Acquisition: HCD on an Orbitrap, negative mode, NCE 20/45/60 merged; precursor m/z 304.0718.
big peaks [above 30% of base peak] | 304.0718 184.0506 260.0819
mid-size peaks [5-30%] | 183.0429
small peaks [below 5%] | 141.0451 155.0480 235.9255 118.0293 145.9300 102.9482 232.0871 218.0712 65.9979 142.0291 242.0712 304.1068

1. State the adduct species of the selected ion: [M-H]-
2. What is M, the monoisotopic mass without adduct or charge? 305.0800
3. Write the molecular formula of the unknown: C17H11N3O3
4. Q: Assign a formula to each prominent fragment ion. 260.0819 C16H10N3O-; 184.0506 C10H6N3O-; 183.0429 C10H5N3O-
5. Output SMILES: O=C(O)c1cccc(Nc2ncnc3c2oc2ccccc23)c1
